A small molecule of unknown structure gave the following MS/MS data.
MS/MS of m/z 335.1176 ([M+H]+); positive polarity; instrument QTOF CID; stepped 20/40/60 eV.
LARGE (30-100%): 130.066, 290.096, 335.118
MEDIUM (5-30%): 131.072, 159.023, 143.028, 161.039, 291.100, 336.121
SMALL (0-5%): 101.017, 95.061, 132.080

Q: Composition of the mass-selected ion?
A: C15H19N4O3S+
Q: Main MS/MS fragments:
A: 290.096 C14H16N3O2S+, 143.028 C5H7N2OS+, 130.066 C9H8N+
Q: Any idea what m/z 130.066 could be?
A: C9H8N+
Q: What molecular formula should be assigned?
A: C15H18N4O3S
Q: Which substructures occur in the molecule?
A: amide, sulfonamide, benzene ring, imidazole
Q: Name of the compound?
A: (3S)-2-[(1,2-dimethyl-1H-imidazol-4-yl)sulfonyl]-1,2,3,4-tetrahydroisoquinoline-3-carboxamide
Q: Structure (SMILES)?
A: Cc1nc(S(=O)(=O)N2Cc3ccccc3CC2C(N)=O)cn1C
